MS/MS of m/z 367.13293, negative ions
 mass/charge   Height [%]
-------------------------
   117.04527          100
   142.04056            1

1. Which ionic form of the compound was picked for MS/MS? [M-H]-
2. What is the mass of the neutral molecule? 368.1404
3. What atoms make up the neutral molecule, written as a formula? C20H21ClN4O
4. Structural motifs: amide, aniline nitrogen, benzene ring, pyridine, pyrrolidine, aryl chloride
5. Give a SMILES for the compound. c1cc(C)c(N2CCC(CNC(=O)c3c[nH]c4ncccc34)C2)cc1Cl
6. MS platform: Orbitrap ID-X
7. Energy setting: 60% (normalized)
